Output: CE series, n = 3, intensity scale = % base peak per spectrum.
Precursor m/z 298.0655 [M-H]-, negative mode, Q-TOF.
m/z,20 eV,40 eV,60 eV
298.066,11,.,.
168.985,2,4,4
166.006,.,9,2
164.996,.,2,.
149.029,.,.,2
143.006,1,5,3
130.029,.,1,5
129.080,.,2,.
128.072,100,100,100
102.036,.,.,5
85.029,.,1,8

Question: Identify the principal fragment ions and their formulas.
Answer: 128.072 C6H10NO2-
Question: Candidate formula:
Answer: C14H15ClFNO3
Question: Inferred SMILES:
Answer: c1ccc(Cl)c(CC(=O)N2CCC(C)(C(=O)O)C2)c1F
